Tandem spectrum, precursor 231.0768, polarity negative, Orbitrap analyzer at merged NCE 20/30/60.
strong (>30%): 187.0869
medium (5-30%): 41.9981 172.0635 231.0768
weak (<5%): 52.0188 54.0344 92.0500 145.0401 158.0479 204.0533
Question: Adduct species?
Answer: [M-H]-
Question: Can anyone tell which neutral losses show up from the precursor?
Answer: CO2 (carbon dioxide) to 187.0869
Question: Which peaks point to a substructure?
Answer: 41.9981 = cyanate
Question: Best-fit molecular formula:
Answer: C12H12N2O3
Question: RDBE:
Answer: 8
Question: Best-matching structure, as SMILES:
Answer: c1ccc2c(c1)c(=O)nc(CCC(=O)O)n2C
